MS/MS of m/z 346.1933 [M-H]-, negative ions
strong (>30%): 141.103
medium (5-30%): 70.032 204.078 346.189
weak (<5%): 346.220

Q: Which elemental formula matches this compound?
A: C19H26FN3O2
Q: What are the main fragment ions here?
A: 141.103 C7H13N2O-, 70.032 C3H4NO-
Q: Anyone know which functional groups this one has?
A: amide; urea; benzene ring; aryl fluoride
Q: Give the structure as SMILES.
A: C1CC(C(NC(=O)N2CCCN(C(C)=O)CC2)c2ccc(F)cc2)C1
Q: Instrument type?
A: Bruker timsTOF Pro 2
Q: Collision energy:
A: stepped 20/40 eV
Q: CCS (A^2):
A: 185.0
